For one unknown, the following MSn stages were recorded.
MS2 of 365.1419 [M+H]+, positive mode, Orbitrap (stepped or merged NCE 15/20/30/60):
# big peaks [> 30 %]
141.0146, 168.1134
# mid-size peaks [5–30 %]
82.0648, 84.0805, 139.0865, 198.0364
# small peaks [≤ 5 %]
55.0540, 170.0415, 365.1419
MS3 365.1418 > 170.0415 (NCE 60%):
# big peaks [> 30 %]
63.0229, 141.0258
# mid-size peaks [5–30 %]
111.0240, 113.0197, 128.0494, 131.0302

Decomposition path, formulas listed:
C17H19F2N4O3+ -(C9H13N3O2)-> C8H6F2NO+
{"formula": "C17H18F2N4O3", "smiles": "Cc1noc(C2CCCN(C(=O)CNC(=O)c3ccc(F)c(F)c3)C2)n1"}
